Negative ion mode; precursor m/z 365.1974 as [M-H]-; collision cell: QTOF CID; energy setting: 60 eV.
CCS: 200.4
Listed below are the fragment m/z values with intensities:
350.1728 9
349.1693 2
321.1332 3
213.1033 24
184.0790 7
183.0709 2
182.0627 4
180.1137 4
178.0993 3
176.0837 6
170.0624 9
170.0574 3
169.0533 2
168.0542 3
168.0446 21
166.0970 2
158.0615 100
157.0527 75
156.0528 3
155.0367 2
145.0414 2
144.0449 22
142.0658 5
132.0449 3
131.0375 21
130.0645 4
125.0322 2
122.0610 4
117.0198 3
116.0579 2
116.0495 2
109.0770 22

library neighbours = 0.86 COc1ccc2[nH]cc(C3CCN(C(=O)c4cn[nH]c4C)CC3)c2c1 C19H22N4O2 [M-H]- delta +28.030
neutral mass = 366.2056
formula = C21H26N4O2
rdbe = 11
smiles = CCc1nn(C)cc1C(=O)N1CCC(c2c[nH]c3ccc(OC)cc23)CC1
